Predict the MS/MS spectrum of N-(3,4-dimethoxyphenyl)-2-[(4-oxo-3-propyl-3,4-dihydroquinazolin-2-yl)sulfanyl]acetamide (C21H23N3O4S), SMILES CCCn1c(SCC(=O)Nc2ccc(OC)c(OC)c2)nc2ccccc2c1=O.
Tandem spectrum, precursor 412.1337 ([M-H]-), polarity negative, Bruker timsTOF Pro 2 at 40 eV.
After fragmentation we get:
abundant (> 30 %): m/z 219.060 [C11H11N2OS-]; 203.083
less abundant (5–30 %): m/z 308.105; 177.013 [C8H5N2OS-]; 323.129; 145.041 [C8H5N2O-]; 161.036
low abundance (≤ 5 %): m/z 190.020
CCS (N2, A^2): 209.2
